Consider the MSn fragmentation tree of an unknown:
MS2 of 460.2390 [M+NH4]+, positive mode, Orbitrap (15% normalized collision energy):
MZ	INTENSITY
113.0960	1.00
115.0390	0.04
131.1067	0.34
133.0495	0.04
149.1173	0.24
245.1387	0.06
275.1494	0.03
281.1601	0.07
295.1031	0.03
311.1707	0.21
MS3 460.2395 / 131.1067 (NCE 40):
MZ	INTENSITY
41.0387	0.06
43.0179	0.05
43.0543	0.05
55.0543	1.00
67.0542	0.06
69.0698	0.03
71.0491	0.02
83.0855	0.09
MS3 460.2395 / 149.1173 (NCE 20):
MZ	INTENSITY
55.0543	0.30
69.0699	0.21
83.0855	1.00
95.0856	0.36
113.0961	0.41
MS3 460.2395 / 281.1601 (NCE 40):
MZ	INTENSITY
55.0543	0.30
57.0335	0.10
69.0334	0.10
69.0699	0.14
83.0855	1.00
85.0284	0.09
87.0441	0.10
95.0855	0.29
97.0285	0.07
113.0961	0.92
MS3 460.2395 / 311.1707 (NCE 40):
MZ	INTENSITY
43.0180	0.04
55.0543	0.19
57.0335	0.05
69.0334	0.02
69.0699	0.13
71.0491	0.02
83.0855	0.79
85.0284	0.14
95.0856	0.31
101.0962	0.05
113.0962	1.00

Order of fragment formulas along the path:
C18H38NO12+, minus C11H23NO10 gives C7H15O2+
C18H38NO12+, minus C11H21NO9 gives C7H17O3+
C18H38NO12+, minus C6H13NO5 gives C12H25O7+
C18H38NO12+, minus C5H11NO4 gives C13H27O8+
Molecular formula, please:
C18H34O12
What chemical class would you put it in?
Lipids and lipid-like molecules > Fatty Acyls > Fatty acyl glycosides
Please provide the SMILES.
O1CC(O)(CO)C(O)C1OCC1OC(OCCC(O)(CO)C(C)C)C(O)C(O)C1O
